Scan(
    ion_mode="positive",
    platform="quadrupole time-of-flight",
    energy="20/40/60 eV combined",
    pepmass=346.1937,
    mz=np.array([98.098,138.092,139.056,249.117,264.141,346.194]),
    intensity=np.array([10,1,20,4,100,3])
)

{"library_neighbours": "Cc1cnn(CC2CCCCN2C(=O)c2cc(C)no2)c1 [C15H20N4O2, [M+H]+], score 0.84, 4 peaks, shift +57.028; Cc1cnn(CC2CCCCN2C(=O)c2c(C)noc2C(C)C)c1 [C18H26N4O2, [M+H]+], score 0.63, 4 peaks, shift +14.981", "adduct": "[M+H]+", "neutral_mass": "345.1853", "formula": "C19H24FN3O2", "fragments": "264.141 C15H19FNO2+, 249.117 C14H16FNO2+, 139.056 C8H8FO+, 98.098 C6H12N+", "rdbe": "9", "smiles": "COc1ccc(CC(=O)N2CCCCC2Cn2cc(C)cn2)cc1F"}
